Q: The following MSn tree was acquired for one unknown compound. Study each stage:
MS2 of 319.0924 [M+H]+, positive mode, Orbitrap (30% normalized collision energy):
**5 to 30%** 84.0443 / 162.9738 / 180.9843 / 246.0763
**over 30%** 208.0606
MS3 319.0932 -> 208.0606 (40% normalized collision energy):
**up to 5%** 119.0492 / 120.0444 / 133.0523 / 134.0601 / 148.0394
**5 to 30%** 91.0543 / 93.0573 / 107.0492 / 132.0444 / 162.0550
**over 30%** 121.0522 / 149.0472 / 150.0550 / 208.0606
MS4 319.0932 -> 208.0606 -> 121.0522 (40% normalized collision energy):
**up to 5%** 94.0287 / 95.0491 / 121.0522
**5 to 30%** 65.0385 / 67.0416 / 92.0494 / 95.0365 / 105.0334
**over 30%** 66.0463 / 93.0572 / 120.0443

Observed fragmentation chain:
C15H15N2O6+ -(C5H5NO2)-> C10H10NO4+ -(C3H3O3)-> C7H7NO+
Write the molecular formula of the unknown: C15H14N2O6
Structure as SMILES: O=C(O)COc1cccc2c1CN(C1CCC(=O)NC1=O)C2=O
